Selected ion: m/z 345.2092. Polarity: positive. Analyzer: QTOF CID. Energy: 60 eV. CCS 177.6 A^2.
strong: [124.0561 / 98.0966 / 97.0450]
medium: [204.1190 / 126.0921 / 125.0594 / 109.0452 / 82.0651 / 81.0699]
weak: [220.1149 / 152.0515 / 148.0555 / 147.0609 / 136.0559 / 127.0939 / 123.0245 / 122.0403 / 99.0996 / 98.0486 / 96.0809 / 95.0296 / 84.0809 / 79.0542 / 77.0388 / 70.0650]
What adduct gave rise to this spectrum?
[M+H]+
Exact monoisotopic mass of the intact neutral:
344.2012
Annotated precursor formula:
C19H26FN4O+
What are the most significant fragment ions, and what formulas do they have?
126.0921 C7H12NO+, 124.0561 C7H7FN+, 109.0452 C7H6F+, 98.0966 C6H12N+, 97.0450 C6H6F+
Suggest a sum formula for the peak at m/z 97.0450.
C6H6F+
Assign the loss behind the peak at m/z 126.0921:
C12H14FN3
Characteristic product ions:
109.0452 = fluorobenzyl, 84.0809 = tetrahydropyridinium (piperidine type), 77.0388 = phenyl
What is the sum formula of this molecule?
C19H25FN4O
Degrees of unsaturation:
9
What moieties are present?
amide; tertiary amine; benzene ring; piperidine; pyrazole; aryl fluoride
Compound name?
2-{2-[(3,5-dimethyl-1H-pyrazol-1-yl)methyl]piperidin-1-yl}-2-(4-fluorophenyl)acetamide
Which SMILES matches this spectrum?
Cc1cc(C)n(CC2CCCCN2C(C(N)=O)c2ccc(F)cc2)n1
